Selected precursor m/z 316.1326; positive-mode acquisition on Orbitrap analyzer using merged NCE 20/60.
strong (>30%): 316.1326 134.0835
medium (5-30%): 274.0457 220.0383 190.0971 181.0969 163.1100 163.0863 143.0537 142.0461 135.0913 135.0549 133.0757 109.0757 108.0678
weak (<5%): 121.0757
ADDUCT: [M+H]+
FORMULA: C13H21N3O4S
SMILES: C1CCC(c2nc(C(=O)O)c(C)[nH]2)CN1S(=O)(=O)CCC
